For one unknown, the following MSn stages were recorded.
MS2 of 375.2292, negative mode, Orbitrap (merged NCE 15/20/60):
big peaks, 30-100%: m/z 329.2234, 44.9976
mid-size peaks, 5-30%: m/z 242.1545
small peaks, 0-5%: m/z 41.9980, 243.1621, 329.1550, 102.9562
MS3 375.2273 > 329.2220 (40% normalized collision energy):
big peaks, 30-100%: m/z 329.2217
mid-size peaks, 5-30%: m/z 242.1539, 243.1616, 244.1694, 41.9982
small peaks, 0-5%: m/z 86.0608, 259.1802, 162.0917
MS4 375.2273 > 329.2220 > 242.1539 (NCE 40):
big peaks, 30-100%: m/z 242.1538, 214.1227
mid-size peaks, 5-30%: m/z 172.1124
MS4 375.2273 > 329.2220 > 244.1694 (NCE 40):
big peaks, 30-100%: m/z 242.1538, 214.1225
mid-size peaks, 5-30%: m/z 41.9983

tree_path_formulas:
C21H31N2O4- -(CH2O2)-> C20H29N2O2- -(C4H9NO)-> C16H20NO-
C21H31N2O4- -(CH2O2)-> C20H29N2O2- -(C4H7NO)-> C16H22NO-
Adduct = [M+HCOO]-
Formula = C20H30N2O2
Smiles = c1cc(C2(C(=O)NC(C)C)CCCCC2)ccc1NC(=O)C(C)C
